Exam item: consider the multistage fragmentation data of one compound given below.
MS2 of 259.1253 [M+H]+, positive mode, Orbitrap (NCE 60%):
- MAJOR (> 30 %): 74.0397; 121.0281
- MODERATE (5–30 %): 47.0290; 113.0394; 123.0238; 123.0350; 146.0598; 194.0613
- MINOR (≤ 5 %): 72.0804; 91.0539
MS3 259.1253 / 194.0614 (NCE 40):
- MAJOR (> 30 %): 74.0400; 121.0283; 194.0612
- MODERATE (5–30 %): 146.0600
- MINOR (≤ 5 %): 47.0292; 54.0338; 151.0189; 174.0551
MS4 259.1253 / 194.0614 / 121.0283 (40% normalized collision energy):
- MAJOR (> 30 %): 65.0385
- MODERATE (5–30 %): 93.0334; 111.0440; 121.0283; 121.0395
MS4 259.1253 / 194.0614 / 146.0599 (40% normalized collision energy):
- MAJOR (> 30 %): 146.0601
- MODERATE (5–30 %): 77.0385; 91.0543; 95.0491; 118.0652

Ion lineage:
C12H17F2N2O2+, minus C2H8FN gives C10H9FNO2+, minus C3H4FN gives C7H5O2+
C12H17F2N2O2+, minus C2H8FN gives C10H9FNO2+, minus CHFO gives C9H8NO+
Elemental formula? C12H16F2N2O2. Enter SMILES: CCNCCNC(=O)c1ccccc1OC(F)F.
